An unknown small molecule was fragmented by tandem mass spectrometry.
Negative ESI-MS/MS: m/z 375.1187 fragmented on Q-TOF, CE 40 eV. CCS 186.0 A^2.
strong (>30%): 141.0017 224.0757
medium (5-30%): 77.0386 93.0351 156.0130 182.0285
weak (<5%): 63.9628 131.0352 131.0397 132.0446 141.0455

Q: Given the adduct [M-H]-, what is the neutral mass? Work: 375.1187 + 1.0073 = 376.1260 Da.
Filtering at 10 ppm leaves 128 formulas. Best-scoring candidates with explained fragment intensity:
C19H21FN2O3S +0.8 ppm, 100%
C19H19ClF2N4 -1.7 ppm, 99%
C16H22F2N2O4S -2.3 ppm, 100%
C14H16F4N6O2 -3.0 ppm, 99%
Candidates C19H21FN2O3S and C16H22F2N2O4S explain the spectrum equally; C19H21FN2O3S is correct (+0.8 ppm, RDBE 10).
Going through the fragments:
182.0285 C8H8NO2S-, loss of C11H12FNO
156.0130 C6H6NO2S-, loss of C13H14FNO
141.0017 C6H5O2S-, loss of C13H15FN2O
93.0351 C6H5O-, loss of C13H15FN2O2S
77.0386 C6H5-, loss of C13H15FN2O3S
Fragmentation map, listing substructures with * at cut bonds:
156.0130 *N(*)S(=O)(=O)c1ccccc1
141.0017 *S(=O)(=O)c1ccccc1
77.0386 *c1ccccc1
In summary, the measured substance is O=C(NCc1ccccc1F)C1CCCN(S(=O)(=O)c2ccccc2)C1, of composition C19H21FN2O3S.
